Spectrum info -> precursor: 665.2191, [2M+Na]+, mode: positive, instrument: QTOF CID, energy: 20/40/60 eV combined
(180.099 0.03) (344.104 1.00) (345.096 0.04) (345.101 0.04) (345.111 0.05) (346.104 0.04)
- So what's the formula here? C15H19N3O3S
- Deduce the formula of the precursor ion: C30H38N6NaO6S2+
- Propose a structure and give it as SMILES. Cc1cnc(NC(=O)C(C)N2C(=O)C3CCCCC3C2=O)s1
- Name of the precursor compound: (2S)-2-(1,3-dioxo-octahydro-1H-isoindol-2-yl)-N-(5-methyl-1,3-thiazol-2-yl)propanamide
